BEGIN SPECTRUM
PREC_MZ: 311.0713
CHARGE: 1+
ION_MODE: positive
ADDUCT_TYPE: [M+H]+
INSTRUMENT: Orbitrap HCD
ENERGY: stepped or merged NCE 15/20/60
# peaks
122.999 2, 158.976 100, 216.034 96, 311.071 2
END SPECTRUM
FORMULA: C15H16Cl2N2O
PRECURSOR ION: C15H17Cl2N2O+
FRAGMENTS: 216.034 C10H12Cl2N+; 158.976 C7H5Cl2+
GROUPS: secondary amine; benzene ring; pyridine; aryl chloride
SMILES: CC(CNCc1cccc(Cl)c1Cl)Oc1ccccn1
